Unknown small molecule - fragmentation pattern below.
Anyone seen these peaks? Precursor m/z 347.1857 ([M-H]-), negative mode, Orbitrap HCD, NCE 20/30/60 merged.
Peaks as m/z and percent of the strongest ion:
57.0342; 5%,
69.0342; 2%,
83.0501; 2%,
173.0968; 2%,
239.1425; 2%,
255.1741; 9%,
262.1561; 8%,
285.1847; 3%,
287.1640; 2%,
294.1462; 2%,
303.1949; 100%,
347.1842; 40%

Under [M-H]-, neutral M equals 347.1857 + 1.0073 = 348.1930 Da.
14 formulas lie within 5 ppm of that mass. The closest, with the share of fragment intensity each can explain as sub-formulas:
C15H29ClN4O3 +0.5 ppm, 95%
C10H26F2N6O5 -0.9 ppm, 89%
C20H28O5 -2.0 ppm, 98%
C13H28N6O3S -4.0 ppm, 98%
Result: C20H28O5 (-2.0 ppm, RDBE 7). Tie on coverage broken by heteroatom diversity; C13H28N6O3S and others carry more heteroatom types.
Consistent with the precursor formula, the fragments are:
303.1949 C19H27O3-, loss of carbon dioxide (CO2)
262.1561 C16H22O3-, loss of C4H5O2
255.1741 C18H23O-, loss of C2H4O4
57.0342 C3H5O-, loss of C17H22O4
Substructures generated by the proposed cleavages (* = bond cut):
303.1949 *CC=C(*)C(=O)CC1C(=C)CCC2C(C)(CO)C(O)CCC12C
262.1561 *CCC1(C)C(*)CCC(=C)C1CC(=O)C1=CCOC1=O
Output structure C=C1CCC2C(C)(CO)C(O)CCC2(C)C1CC(=O)C1=CCOC1=O, formula C20H28O5.
Note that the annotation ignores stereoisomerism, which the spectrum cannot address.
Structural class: Lipids and lipid-like molecules > Prenol lipids > Terpene lactones
